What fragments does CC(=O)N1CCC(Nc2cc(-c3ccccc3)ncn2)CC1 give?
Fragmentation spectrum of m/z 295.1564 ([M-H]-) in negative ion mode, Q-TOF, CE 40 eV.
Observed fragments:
143.0620 24 C9H7N2-
169.0765 136 C11H9N2-
170.0720 999 C10H8N3-
196.0877 256 C12H10N3-
224.1179 28 C14H14N3-
253.1457 983 C15H17N4-
Ion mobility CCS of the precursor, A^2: 178.4
